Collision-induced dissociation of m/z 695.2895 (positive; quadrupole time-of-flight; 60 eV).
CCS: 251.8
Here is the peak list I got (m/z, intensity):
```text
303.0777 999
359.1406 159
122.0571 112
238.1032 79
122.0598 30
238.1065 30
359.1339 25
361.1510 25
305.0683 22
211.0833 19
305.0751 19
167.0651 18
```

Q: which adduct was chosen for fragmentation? [2M+Na]+. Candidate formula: C17H24N2O3S. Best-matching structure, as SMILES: c1cccc2c1ccn2CCC(=O)NCCS(=O)(=O)C(C)(C)C.
